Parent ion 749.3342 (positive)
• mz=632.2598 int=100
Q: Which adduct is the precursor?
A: [M+NH4]+
Q: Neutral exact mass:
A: 731.3000
Q: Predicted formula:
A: C35H46FN5O9S
Q: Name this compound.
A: Danoprevir
Q: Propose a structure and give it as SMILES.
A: CC(C)(C)OC(=O)NC1CCCCCC=CC2CC2(C(=O)NS(=O)(=O)C2CC2)NC(=O)C2CC(OC(=O)N3Cc4cccc(F)c4C3)CN2C1=O
Q: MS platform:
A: Orbitrap ID-X
Q: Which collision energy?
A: NCE 15
